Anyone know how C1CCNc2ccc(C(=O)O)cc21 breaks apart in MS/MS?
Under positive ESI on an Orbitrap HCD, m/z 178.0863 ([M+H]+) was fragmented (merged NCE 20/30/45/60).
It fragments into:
79.054:4,94.065:7,
95.049:6,104.049:8,
106.065:8,122.060:7,
150.055:100,178.086:87
